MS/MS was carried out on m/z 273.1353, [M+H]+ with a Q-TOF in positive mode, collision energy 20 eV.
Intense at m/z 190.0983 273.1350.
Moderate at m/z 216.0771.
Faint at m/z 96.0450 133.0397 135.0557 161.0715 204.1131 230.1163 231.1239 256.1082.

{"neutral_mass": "272.1273", "formula": "C14H16N4O2", "fragments": "231.1239 C12H15N4O+, 216.0771 C11H10N3O2+, 190.0983 C10H12N3O+", "rdbe": "9", "smiles": "C=CCNC(=O)c1ccc(NCc2cc(C)on2)nc1"}
